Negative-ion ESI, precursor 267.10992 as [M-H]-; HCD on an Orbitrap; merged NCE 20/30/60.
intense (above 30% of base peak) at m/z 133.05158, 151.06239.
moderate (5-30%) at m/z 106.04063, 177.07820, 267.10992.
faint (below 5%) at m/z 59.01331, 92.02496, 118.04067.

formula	C11H16N4O4
rdbe	6
class	Organoheterocyclic compounds > Imidazodiazepines
name	pentostatin
smiles	OCC1OC(n2cnc3c2NC=NCC3O)CC1O
main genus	Streptomyces
